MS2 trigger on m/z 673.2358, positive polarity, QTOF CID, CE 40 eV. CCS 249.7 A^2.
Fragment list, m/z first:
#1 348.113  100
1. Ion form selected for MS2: [2M+Na]+
2. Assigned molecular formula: C18H16FN3O2
